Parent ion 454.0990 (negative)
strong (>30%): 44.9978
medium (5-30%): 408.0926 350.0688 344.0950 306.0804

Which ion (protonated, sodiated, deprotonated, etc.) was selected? [M+HCOO]-. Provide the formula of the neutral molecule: C19H18ClF2N3O3. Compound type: Quinoline carboxylic acids. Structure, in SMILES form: O=c1c(C(=O)O)cn(C2CC2F)c2c(Cl)c(N3CC(N)C4(CC4)C3)c(F)cc12. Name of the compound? Sitafloxacin. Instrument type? Orbitrap ID-X. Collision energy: NCE 15/20/60 merged.
